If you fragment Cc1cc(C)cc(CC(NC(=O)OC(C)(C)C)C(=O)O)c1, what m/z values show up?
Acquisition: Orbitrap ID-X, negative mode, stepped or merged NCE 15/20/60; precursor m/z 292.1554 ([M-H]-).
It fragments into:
tall, > 30 %: m/z 218.081 [C12H12NO3-]
medium, 5–30 %: m/z 41.998 [CNO-] 119.086 [C9H11-] 175.076 [C11H11O2-]
short, ≤ 5 %: m/z 131.086 [C10H11-]
